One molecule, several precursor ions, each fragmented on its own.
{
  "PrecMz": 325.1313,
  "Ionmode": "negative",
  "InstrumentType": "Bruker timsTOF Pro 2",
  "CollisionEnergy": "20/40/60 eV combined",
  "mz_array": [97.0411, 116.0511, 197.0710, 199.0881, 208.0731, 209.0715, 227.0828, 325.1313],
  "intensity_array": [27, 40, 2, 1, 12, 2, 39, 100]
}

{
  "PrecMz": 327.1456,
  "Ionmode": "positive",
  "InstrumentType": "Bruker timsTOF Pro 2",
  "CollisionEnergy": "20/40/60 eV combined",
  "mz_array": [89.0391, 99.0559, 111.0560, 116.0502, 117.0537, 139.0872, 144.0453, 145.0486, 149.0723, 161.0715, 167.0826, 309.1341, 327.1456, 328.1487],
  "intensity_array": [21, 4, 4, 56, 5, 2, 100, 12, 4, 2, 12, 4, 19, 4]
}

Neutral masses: 326.1386 from 325.1313 as [M-H]-; 326.1383 from 327.1456 as [M+H]+.
Suggest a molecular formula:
C17H18N4O3
Assign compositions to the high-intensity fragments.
from the [M-H]- precursor, 227.0828 C13H11N2O2-, 208.0731 C9H10N3O3-, 116.0511 C8H6N-, 97.0411 C4H5N2O-
Name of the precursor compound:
4-cyano-2-methyl-N-[(3S,4S)-4-[(1-methyl-1H-pyrazol-4-yl)oxy]oxolan-3-yl]benzamide
Candidate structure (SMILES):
Cc1cc(C#N)ccc1C(=O)NC1COCC1Oc1cnn(C)c1
